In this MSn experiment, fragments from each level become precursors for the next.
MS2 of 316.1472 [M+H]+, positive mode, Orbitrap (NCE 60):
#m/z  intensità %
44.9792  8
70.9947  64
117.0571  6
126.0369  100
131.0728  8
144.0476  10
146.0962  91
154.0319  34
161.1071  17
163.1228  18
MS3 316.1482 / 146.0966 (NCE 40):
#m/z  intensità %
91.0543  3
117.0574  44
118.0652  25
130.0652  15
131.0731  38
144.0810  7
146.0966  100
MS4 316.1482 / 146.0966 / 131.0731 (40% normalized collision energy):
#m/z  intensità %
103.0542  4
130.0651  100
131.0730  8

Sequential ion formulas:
C17H22N3OS+, minus C7H10N2OS gives C10H12N+, minus CH3 gives C9H9N+
- Formula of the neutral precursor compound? C17H21N3OS
- Top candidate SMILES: CCc1nc(CC(=O)N2CCC(c3ccccn3)CC2)cs1
